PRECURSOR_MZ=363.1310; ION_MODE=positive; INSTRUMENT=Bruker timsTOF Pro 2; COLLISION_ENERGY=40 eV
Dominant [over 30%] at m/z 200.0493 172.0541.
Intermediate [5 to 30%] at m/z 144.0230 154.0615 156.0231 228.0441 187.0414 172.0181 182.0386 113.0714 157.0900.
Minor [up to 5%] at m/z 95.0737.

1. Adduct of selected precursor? [M+H]+
2. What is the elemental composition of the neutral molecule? C14H20F2N4O3S
3. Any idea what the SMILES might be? O=C(COc1nsnc1N1CCOCC1)NCC1CCCC1(F)F
